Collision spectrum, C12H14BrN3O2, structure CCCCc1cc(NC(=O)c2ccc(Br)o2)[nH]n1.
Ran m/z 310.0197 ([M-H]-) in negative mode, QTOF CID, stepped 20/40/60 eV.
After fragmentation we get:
| m/z (Th) | Abund | annotation |
| --- | --- | --- |
| 310.0196 | 0.471 | C12H13BrN3O2- |
| 230.0940 | 0.070 | C12H12N3O2- |
| 164.0829 | 1.000 | C8H10N3O- |
| 121.0278 | 0.198 |  |
| 78.9181 | 0.533 | Br- |
CCS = 169.1
